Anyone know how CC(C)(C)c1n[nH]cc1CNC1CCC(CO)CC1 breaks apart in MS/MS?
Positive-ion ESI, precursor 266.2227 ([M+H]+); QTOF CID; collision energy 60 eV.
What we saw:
80.0503 (74), 83.0612 (78), 94.0656 (64), 95.0608 (301), 107.0608 (63), 121.0765 (347), 122.0844 (999), 137.1080 (62)
